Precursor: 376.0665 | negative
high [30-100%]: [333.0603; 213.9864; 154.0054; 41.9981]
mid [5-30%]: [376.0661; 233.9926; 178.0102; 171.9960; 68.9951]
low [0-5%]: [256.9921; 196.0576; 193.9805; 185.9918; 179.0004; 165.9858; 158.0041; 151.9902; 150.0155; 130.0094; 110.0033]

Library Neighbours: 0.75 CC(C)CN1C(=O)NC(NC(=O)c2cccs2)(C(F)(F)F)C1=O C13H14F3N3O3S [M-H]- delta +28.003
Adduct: [M-H]-
Formula: C15H15ClF3N3O3
Diagnostic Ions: 41.9981 = cyanate
Smiles: CCCCN1C(=O)NC(NC(=O)c2cccc(Cl)c2)(C(F)(F)F)C1=O
Instrument: Orbitrap ID-X, MSn scans merged into one pseudo-MS2
Collision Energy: merged NCE 20/30/40/60
